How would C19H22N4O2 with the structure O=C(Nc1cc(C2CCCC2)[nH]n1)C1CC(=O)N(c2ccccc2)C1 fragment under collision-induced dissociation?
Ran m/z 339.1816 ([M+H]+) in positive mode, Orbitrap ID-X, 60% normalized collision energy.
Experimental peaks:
30-100%: 106.0652 [C7H8N+] 188.1184 [C11H14N3+]
5-30%: 206.1290 [C11H16N3O+] 138.0663 [C6H8N3O+] 152.1183 [C8H14N3+] 166.0613 [C7H8N3O2+] 84.0556 [C3H6N3+] 120.0557 [C6H6N3+]
